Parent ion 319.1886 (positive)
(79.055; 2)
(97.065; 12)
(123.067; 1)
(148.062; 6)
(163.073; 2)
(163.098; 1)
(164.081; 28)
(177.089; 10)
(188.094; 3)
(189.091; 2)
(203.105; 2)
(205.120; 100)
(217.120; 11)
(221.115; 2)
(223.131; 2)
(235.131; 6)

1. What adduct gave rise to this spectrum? [M+H]+
2. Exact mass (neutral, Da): 318.1804
3. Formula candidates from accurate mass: C10H25F3N6S (-0.1 ppm), C15H22N6O2 (+2.8 ppm), C14H27ClN4O2 (-2.9 ppm), C12H26ClF3N4 (+4.8 ppm); 26 CHNOPSFCl formulas within 10 ppm
4. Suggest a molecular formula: C15H22N6O2
5. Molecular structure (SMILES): C12(CCCOC1)CN(c1nc(N)c3cnn(C)c3n1)CC(C)O2
6. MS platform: Bruker timsTOF Pro 2
7. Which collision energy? 40 eV
8. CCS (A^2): 174.2
